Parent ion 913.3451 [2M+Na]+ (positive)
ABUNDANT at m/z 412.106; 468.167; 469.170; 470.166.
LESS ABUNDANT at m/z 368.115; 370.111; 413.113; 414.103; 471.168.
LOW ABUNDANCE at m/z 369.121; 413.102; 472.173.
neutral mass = 445.1768
formula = C23H28ClN3O4
fragments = 412.106 C21H19ClN3O4+
groups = amide, carbamate, benzene ring, pyrrolidine, aryl chloride
smiles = CC(C)(C)OC(=O)NC1CCCC2CN(C(=O)c3ncoc3-c3ccccc3Cl)CC21
instrument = Bruker timsTOF Pro 2
collision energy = stepped 20/40/60 eV
ccs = 289.1
